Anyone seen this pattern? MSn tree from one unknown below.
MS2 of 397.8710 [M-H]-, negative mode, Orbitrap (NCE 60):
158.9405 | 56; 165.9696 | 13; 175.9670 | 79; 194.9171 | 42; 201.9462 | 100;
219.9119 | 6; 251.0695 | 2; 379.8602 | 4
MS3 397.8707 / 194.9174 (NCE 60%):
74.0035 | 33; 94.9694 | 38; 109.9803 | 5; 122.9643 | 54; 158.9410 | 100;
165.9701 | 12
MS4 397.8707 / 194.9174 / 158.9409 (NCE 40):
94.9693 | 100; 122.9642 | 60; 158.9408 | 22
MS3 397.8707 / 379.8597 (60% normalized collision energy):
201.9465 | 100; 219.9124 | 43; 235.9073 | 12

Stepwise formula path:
C13H5Cl5NO3-, minus C7H3Cl2NO2 gives C6H2Cl3O-, minus ClH gives C6HCl2O-
C13H5Cl5NO3-, minus H2O gives C13H3Cl5NO2-
Deduce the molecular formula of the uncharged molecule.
C13H6Cl5NO3
Compound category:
Benzene and substituted derivatives / Anilides
Compound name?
Oxyclozanide
Proposed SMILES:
O=C(Nc1cc(Cl)cc(Cl)c1O)c1c(O)c(Cl)cc(Cl)c1Cl
